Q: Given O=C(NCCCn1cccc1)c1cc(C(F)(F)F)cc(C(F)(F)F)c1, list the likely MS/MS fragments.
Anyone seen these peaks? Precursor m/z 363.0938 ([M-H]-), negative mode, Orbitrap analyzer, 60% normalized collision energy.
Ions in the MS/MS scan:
MAJOR: 213.0128. MODERATE: 193.0066	173.0005. MINOR: 257.0026.
